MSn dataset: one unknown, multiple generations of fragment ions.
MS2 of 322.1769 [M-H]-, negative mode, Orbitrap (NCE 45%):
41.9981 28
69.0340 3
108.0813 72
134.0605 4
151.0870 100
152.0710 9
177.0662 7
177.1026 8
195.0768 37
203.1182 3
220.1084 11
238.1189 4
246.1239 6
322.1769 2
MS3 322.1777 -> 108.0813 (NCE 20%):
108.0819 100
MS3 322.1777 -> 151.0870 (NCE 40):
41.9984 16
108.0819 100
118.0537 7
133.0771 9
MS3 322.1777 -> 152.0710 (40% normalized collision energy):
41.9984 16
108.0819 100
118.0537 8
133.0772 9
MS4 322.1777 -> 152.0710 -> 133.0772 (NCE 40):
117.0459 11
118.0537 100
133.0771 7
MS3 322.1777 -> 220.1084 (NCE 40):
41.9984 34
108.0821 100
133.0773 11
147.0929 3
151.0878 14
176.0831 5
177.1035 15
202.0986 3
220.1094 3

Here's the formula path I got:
C16H24N3O4- -(C9H14N2O4)-> C7H10N-
C16H24N3O4- -(C8H13NO3)-> C8H11N2O-
C16H24N3O4- -(C8H14N2O2)-> C8H10NO2-
C16H24N3O4- -(C5H10O2)-> C11H14N3O2-
1. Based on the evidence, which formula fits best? C16H25N3O4
2. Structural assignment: CCc1c(C(=O)N2CCOCC2CCOC)[nH]c(C)c1C(N)=O
